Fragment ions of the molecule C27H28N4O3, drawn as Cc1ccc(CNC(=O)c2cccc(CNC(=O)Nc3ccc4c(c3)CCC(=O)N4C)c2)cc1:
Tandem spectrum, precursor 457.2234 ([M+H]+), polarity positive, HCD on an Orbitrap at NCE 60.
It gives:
105.0696,100
177.1023,33
79.0539,7
135.0915,5
121.0758,5
162.0786,5
189.1022,4
103.0538,4
